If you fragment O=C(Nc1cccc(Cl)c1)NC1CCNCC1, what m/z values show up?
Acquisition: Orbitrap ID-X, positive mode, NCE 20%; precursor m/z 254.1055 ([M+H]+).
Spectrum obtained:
• ion 84.0804: 334
• ion 101.1069: 1000
• ion 127.0862: 57
• ion 254.1055: 236
